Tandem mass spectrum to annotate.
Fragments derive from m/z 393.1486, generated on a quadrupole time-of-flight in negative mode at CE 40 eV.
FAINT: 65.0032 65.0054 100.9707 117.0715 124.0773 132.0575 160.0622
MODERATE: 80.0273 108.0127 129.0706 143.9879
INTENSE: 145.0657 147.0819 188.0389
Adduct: [M-H]-
Formula: C19H26N2O5S
Smiles: c1(C)oc(C(=O)NCC(CO)Cc2ccc(C)cc2)cc1S(=O)(=O)N(C)C
Name: 4-(dimethylsulfamoyl)-N-{3-hydroxy-2-[(4-methylphenyl)methyl]propyl}-5-methylfuran-2-carboxamide
